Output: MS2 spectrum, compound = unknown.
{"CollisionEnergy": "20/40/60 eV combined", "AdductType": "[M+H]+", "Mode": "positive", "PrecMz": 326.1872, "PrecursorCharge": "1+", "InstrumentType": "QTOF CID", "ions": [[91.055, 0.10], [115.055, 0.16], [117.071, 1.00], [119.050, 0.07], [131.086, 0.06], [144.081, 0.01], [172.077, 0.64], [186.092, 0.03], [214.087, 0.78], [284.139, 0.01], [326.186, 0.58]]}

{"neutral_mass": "325.1790", "fragments": "214.087 C13H12NO2+, 172.077 C11H10NO+, 91.055 C7H7+", "formula": "C19H23N3O2", "groups": "amide; nitrile; benzene ring", "smiles": "c1(-c2ccc(C)cc2)cnc(CCC(=O)N(CCC#N)C(C)C)o1", "name": "N-(2-cyanoethyl)-3-[5-(4-methylphenyl)-1,3-oxazol-2-yl]-N-(propan-2-yl)propanamide"}
